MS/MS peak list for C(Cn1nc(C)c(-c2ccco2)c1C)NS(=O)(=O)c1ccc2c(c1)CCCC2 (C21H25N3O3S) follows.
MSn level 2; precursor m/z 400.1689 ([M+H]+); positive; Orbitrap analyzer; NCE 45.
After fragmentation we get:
#peak_mz,Height,label
91.0541,0.14,C7H7+
131.0855,0.11,C10H11+
135.0916,0.04,C8H11N2+
149.0959,0.53,
159.0915,1.00,C10H11N2+
162.0786,0.56,C9H10N2O+
163.0865,0.66,C9H11N2O+
175.0865,0.64,C10H11N2O+
176.0944,0.40,C10H12N2O+
179.0524,0.08,C10H11OS+
189.1022,0.08,C11H13N2O+
195.0474,0.51,C10H11O2S+
203.1053,0.35,C11H13N3O+
205.1208,0.06,C11H15N3O+
238.0896,0.50,C12H16NO2S+
400.1687,0.33,C21H26N3O3S+
